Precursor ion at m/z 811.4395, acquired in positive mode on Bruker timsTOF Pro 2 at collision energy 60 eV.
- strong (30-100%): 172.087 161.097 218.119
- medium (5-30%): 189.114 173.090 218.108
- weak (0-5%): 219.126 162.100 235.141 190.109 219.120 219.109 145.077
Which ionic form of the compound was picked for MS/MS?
[2M+H]+
Uncharged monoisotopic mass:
405.2165
Candidate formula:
C23H27N5O2
Functional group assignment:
amide, benzene ring
Tentative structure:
c1ncnn1-c1ccc(C(C)NC(=O)CNC(=O)c2ccc(C(C)(C)C)cc2)cc1
State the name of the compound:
2-[(4-tert-butylphenyl)formamido]-N-{1-[4-(1H-1,2,4-triazol-1-yl)phenyl]ethyl}acetamide
